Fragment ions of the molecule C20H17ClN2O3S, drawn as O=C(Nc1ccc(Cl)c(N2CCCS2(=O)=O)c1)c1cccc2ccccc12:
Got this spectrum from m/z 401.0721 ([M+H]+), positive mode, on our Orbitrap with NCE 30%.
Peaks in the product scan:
129.0695: 14% C10H9+, 155.0487: 100%, 181.0161: 26% C8H6ClN2O+, 273.0097: 7% C10H10ClN2O3S+, 309.0791: 11% C18H14ClN2O+, 323.0307: 3%, 401.0723: 13% C20H18ClN2O3S+
